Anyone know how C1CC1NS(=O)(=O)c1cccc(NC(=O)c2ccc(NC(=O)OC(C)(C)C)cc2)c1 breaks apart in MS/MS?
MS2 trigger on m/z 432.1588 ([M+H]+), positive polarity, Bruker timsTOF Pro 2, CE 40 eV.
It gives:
(92.0534, 11),(120.0446, 35) C7H6NO+,(146.0250, 24) C8H4NO2+,(164.0350, 100) C8H6NO3+,(211.0502, 9),(211.0827, 13),(237.0665, 21) C14H9N2O2+,(255.0773, 32) C14H11N2O3+
Collision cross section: 237.6
